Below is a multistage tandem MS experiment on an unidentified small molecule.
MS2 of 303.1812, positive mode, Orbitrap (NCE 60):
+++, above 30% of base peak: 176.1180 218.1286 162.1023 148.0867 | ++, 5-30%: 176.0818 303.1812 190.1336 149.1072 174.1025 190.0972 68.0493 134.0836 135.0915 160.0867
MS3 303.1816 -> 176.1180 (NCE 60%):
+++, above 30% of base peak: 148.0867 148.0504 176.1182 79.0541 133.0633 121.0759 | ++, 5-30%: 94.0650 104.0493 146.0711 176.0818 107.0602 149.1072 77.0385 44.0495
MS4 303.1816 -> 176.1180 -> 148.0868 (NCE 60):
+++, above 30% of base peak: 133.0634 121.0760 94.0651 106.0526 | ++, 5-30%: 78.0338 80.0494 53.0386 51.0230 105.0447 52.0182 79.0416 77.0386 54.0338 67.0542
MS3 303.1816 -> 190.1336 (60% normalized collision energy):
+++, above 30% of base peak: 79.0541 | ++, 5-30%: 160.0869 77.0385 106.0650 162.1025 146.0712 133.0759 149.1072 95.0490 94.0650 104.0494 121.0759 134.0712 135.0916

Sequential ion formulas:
C16H23N4O2+ -(C6H9NO2)-> C10H14N3+ -(C2H4)-> C8H10N3+
C16H23N4O2+ -(C5H7NO2)-> C11H16N3+
{"adduct": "[M+H]+", "formula": "C16H22N4O2", "smiles": "C1CCCc2ncnc(N3CCOC(C(=O)NC4CC4)C3)c21", "name": "N-cyclopropyl-4-(5,6,7,8-tetrahydroquinazolin-4-yl)morpholine-2-carboxamide"}
